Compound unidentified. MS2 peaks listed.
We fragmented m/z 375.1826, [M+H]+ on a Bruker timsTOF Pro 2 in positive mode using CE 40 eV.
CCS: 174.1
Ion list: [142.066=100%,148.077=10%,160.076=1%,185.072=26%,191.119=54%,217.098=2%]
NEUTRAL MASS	374.1743
PRECURSOR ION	C22H23N4O2+
FRAGMENTS	191.119 C11H15N2O+; 185.072 C11H9N2O+; 148.077 C9H10NO+; 142.066 C10H8N+
FORMULA	C22H22N4O2
RDBE	14
GROUPS	urea, benzene ring, pyridine, piperidine
SMILES	O=C(NCc1cccc2cccnc12)N1CC2CC(C1)c1cccc(=O)n1C2
NAME	(1R,9R)-6-oxo-N-[(quinolin-8-yl)methyl]-7,11-diazatricyclo[7.3.1.0,2,7]trideca-2,4-diene-11-carboxamide
